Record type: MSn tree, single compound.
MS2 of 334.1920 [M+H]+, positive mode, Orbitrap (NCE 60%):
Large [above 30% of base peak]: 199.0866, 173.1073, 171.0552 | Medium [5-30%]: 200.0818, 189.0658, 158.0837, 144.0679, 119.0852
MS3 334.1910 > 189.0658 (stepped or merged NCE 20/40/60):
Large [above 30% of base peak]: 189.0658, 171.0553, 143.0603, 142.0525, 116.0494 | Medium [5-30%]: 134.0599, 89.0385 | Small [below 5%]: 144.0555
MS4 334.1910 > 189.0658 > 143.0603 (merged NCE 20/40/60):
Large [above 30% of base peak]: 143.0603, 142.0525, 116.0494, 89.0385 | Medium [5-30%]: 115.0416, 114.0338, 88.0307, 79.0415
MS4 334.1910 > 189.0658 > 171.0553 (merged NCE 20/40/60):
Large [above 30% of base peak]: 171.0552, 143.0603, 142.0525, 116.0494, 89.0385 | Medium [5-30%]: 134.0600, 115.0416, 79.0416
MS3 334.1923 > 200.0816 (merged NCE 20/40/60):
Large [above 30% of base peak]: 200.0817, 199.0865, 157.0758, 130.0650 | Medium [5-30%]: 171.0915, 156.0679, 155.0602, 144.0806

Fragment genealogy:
C21H24N3O+ -(C10H14)-> C11H10N3O+
Molecular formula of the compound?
C21H23N3O
Which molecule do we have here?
N-[(2,5-DIMETHYLPHENYL)METHYL]-1-ETHYL-4-(PYRIDIN-4-YL)-1H-PYRROLE-2-CARBOXAMIDE
Give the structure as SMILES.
C(C)n1cc(-c2ccncc2)cc1C(=O)NCc1cc(C)ccc1C
